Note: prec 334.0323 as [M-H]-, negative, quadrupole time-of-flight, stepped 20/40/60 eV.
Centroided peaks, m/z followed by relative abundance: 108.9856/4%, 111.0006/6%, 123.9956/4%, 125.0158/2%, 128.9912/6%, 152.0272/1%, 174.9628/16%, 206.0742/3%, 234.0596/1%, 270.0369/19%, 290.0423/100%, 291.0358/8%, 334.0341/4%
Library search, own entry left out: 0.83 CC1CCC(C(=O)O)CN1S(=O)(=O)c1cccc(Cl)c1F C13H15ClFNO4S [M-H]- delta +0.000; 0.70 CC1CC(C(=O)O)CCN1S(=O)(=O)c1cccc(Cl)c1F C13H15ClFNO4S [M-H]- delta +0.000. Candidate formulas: C11H9ClF3N5O2 (-0.3 ppm), C13H15ClFNO4S (+0.4 ppm), C9H5F4N7O3 (+1.7 ppm), C11H15Cl2N5OS (+6.4 ppm), C11H18Cl2F2NO2P (-7.3 ppm); 96 CHNOPSFCl formulas within 10 ppm. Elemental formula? C13H15ClFNO4S. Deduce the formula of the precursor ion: C13H14ClFNO4S-. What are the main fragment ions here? 291.0358 C11H14ClNO4S-; 290.0423 C12H14ClFNO2S-; 174.9628 C6H4ClO2S-. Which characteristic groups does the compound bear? carboxylic acid; sulfonamide; benzene ring; piperidine; aryl fluoride; aryl chloride. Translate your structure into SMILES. CC1C(C(=O)O)CCCN1S(=O)(=O)c1ccc(Cl)cc1F. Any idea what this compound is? 1-(4-chloro-2-fluorobenzenesulfonyl)-2-methylpiperidine-3-carboxylic acid.
